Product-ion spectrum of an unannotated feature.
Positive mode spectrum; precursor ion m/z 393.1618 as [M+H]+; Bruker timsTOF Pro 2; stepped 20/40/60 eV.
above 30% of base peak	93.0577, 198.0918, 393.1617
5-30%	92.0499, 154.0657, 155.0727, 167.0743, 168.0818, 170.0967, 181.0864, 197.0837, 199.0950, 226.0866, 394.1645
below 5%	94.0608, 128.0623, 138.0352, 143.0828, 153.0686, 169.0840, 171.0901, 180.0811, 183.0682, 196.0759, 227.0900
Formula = C23H21FN2O3
Smiles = CC1CN(C(=O)Cc2cccc(OCc3cccnc3)c2)c2ccc(F)cc2O1
